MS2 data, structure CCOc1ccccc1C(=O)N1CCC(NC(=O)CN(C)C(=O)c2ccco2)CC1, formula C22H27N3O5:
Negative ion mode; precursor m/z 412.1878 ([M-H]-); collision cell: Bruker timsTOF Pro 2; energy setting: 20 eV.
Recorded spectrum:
329.137 5
344.161 100
344.170 28
412.185 23
CCS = 207.3
